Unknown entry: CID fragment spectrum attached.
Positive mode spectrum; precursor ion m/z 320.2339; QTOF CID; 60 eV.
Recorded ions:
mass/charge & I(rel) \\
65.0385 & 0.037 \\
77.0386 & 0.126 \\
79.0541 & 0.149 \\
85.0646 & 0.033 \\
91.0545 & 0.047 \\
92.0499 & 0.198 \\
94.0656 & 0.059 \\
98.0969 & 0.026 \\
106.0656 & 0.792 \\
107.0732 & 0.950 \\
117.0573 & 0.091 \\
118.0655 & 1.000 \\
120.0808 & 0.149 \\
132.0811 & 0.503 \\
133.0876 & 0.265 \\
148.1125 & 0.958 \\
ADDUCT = [M+H]+
NEUTRAL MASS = 319.2260
PRECURSOR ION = C18H30N3O2+
FRAGMENTS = 148.1125 C10H14N+; 133.0876 C9H11N+; 132.0811 C9H10N+; 120.0808 C8H10N+; 107.0732 C7H9N+; 106.0656 C7H8N+; 92.0499 C6H6N+; 79.0541 C6H7+
FORMULA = C18H29N3O2
RDBE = 6
GROUPS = amide, secondary amine, pyridine
SMILES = Cc1cccnc1C(NC(C)C(=O)NCC1CCCO1)C(C)C
